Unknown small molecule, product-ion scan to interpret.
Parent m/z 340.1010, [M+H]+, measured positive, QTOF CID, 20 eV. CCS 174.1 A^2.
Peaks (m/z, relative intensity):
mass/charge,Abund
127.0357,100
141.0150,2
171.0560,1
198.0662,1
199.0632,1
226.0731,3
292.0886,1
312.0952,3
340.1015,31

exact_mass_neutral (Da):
339.0932
Precursor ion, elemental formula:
C17H12F2N5O+
Which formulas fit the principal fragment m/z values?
226.0731 C11H8N5O+; 127.0357 C7H5F2+
Which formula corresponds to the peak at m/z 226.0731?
C11H8N5O+
Mass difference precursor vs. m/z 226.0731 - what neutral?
C6H4F2
Proposed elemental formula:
C17H11F2N5O
Q: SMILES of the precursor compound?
c1ccccc1-n1ncc2c(=O)n(Cc3ccc(F)cc3F)nnc21
Proposed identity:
3-[(2,4-difluorophenyl)methyl]-7-phenyl-3H,4H,7H-pyrazolo[3,4-d][1,2,3]triazin-4-one
